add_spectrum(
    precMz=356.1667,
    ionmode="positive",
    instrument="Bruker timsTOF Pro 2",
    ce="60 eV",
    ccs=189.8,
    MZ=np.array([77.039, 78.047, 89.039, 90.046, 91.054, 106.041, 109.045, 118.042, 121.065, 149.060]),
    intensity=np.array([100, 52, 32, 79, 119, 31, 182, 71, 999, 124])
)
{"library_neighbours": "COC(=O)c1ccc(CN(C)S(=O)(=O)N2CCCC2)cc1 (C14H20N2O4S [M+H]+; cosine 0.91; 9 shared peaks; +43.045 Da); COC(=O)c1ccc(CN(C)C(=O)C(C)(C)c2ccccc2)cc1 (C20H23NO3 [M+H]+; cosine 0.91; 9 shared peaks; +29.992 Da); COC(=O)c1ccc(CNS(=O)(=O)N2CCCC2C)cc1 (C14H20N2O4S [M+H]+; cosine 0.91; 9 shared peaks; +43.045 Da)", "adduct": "[M+H]+", "formula": "C21H22FNO3", "precursor_ion": "C21H23FNO3+", "diagnostic_ions": "109.045 = fluorobenzyl, 91.054 = benzyl/tropylium, 77.039 = phenyl", "rdbe": "11", "smiles": "COC(=O)c1ccc(CNC(=O)C2(c3cccc(F)c3)CCCC2)cc1", "name": "methyl 4-({[1-(3-fluorophenyl)cyclopentyl]formamido}methyl)benzoate"}
